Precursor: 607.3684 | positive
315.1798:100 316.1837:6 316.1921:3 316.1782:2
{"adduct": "[2M+Na]+", "neutral_mass": "292.1899", "formula": "C15H24N4O2", "instrument": "Bruker timsTOF Pro 2", "collision_energy": "60 eV", "ccs": "254.4"}
